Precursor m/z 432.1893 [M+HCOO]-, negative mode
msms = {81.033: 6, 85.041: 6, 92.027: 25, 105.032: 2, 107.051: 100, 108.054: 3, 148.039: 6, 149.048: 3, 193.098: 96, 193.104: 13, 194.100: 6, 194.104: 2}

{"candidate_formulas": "C19H25N5O4 (+1.1 ppm), C16H26FN5O5 (-1.8 ppm), C13H34N5O2PS2 (+5.0 ppm), C15H31ClFN3O5 (-6.5 ppm); 70 CHNOPSFCl formulas within 10 ppm", "formula": "C19H25N5O4", "precursor_ion": "C20H26N5O6-", "smiles": "COc1cccc(C(=O)NCCNC(=O)Nc2cnn(CC3CCCO3)c2)c1", "instrument": "Bruker timsTOF Pro 2", "collision_energy": "60 eV", "ccs": "210.8"}
